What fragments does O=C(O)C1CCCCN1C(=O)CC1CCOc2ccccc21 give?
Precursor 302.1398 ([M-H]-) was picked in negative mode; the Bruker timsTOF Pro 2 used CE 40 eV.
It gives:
128.072 / 999 [C6H10NO2-]; 145.030 / 57 [C9H5O2-]; 145.066 / 89 [C10H9O-]; 230.117 / 73
Collision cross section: 173.9
